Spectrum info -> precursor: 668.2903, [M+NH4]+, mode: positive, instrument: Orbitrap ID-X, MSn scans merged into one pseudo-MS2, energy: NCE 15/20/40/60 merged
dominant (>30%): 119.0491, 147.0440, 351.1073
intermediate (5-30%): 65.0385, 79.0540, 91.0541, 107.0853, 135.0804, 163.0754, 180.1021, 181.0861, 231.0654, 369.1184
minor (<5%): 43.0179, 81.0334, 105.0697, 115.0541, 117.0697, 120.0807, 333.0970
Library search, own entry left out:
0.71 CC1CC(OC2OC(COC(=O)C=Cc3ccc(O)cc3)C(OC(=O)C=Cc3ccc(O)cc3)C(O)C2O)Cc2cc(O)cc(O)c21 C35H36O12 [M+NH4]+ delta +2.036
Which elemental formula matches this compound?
C32H42O14
Structure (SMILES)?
CC(=O)OCC1(O)CCC2C(COC3OC(CO)C(O)C(O)C3OC(=O)C=Cc3ccc(O)cc3)=COC(OC(=O)CC(C)C)C21
